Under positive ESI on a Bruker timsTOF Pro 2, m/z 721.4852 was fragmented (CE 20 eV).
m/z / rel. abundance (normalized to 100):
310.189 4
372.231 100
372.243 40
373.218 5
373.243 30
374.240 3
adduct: [2M+Na]+
formula: C18H31N5O2
smiles: COCC1(CNC(=O)NC2CCCN(c3cc(C)nn3C)C2)CCC1
